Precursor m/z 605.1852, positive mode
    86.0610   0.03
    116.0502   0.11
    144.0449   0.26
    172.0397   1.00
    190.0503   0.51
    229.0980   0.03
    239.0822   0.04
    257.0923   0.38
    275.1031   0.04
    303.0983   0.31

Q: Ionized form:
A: [2M+H]+
Q: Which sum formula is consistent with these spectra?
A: C15H14N2O5
Q: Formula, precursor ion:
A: C30H29N4O10+
Q: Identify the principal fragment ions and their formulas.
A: 303.0983 C15H15N2O5+; 275.1031 C14H15N2O4+; 257.0923 C14H13N2O3+; 239.0822 C14H11N2O2+; 172.0397 C10H6NO2+; 144.0449 C9H6NO+; 116.0502 C8H6N+; 86.0610 C4H8NO+
Q: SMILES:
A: O=C(NC1CCOC1C(=O)O)c1cc(O)nc2ccccc12
Q: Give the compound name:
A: rac-(2R,3S)-3-(2-hydroxyquinoline-4-amido)oxolane-2-carboxylic acid
Q: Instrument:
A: Bruker timsTOF Pro 2
Q: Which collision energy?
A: 60 eV
Q: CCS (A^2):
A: 228.0
